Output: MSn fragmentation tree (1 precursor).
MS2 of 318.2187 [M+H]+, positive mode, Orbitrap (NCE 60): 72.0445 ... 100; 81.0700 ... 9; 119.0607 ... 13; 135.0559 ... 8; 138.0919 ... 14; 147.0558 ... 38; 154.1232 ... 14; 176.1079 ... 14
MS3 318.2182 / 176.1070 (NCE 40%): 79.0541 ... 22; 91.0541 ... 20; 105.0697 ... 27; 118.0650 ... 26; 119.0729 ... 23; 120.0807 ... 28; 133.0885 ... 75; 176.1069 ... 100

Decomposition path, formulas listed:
C18H28N3O2+, minus C7H14N2O gives C11H14NO+
- Give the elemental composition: C18H27N3O2
- Enter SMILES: c1ncc(C(C)C)cc1NC(=O)C1CCC(C(=O)N(C)C)CC1
